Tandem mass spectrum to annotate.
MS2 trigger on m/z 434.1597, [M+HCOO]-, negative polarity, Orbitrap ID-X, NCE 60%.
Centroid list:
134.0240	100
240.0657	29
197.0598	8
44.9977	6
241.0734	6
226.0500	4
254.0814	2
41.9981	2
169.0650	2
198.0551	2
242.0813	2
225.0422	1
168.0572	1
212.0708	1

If [M+HCOO]- is correct, the neutral compound is 434.1597 - 44.9982 = 389.1615 Da.
Elemental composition C24H23NO4 (-3.1 ppm, RDBE 14), picked from 48 formulas within 5 ppm.
Top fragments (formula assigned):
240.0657 C14H10NO3-, loss of C11H14O3
226.0500 C13H8NO3-, loss of C12H16O3
197.0598 C13H9O2-, loss of C12H15NO4
134.0240 C7H4NO2-, loss of C18H20O4
What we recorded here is N-[3-(1-benzoylpropoxy)phenyl]-3-methoxybenzamide, with formula C24H23NO4 and SMILES CCC(Oc1cccc(NC(=O)c2cccc(OC)c2)c1)C(=O)c1ccccc1.
